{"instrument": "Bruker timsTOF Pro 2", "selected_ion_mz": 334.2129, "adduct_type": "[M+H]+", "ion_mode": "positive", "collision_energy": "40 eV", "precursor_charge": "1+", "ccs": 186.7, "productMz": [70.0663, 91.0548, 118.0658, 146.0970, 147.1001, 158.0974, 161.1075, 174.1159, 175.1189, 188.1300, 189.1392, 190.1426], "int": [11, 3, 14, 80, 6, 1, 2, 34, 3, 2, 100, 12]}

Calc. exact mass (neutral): 333.2052
Which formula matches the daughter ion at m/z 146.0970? C10H12N+
m/z 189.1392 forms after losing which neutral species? C6H11NO3
Give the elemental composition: C18H27N3O3
Rings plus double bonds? 7
Substructure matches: carboxylic acid; amide; tertiary amine; aniline nitrogen; benzene ring; piperazine
Please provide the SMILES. Cc1cccc(N2CCN(CCC(=O)N(C)CCC(=O)O)CC2)c1
State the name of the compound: 3-{N-methyl-3-[4-(3-methylphenyl)piperazin-1-yl]propanamido}propanoic acid
